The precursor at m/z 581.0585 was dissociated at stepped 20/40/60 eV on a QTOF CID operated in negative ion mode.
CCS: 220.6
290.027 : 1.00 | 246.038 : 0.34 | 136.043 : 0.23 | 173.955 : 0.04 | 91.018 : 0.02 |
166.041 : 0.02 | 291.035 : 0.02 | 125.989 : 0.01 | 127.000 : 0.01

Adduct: [2M-H]-
Neutral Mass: 291.0332
Formula: C11H14ClNO4S
Fragments: 290.027 C11H13ClNO4S-, 136.043 C4H10NO2S-
Smiles: CC(C)(C)NS(=O)(=O)c1cc(C(=O)O)ccc1Cl
